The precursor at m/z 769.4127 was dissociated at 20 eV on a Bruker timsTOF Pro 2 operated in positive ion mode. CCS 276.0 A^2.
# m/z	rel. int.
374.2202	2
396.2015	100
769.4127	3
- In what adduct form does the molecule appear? [2M+Na]+
- Which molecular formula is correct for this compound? C19H27N5O3
- Give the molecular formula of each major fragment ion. 396.2015 C19H27N5NaO3+
